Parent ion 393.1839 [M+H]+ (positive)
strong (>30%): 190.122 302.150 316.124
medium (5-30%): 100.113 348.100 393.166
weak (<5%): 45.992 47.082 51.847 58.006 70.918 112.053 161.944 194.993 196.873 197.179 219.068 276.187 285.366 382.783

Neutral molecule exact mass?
392.1761
What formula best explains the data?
C21H21FN6O
Assigned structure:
Cc1nc2c(C#N)cnn2c(C)c1CCC(=O)N1CCN(C)c2cc(F)ccc21
Instrument:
Bruker timsTOF Pro 2
Collision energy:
20 eV
CCS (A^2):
198.5
